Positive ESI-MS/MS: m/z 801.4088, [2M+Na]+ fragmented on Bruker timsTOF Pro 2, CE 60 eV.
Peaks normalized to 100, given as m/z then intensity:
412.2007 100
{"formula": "C24H27N3O2"}
